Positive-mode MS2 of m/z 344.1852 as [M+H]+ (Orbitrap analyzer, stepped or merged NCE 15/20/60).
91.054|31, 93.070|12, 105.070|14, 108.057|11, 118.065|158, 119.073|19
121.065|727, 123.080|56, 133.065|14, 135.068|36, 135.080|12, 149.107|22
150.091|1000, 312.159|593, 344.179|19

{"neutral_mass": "343.1784", "formula": "C20H25NO4", "precursor_ion": "C20H26NO4+", "diagnostic_ions": "121.065 = methoxybenzyl, 91.054 = benzyl/tropylium", "smiles": "COc1ccc(CCC(=O)NCC(OC)c2cccc(OC)c2)cc1"}
